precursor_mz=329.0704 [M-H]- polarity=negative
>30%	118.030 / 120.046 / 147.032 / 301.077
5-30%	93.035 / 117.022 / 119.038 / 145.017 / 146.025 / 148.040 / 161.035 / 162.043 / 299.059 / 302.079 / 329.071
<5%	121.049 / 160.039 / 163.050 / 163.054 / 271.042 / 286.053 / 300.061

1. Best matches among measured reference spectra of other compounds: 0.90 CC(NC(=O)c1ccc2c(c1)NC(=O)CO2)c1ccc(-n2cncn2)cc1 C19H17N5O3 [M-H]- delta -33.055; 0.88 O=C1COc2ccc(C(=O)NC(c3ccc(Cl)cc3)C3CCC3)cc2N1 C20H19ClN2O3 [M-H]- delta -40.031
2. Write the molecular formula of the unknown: C17H15ClN2O3
3. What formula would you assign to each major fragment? 301.077 C16H14ClN2O2-; 148.040 C8H6NO2-; 146.025 C8H4NO2-; 120.046 C7H6NO-; 118.030 C7H4NO-
4. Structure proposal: CC(NC(=O)c1ccc2c(c1)NC(=O)CO2)c1cccc(Cl)c1
5. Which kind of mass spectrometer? Bruker timsTOF Pro 2
6. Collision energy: 40 eV
7. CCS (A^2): 188.2
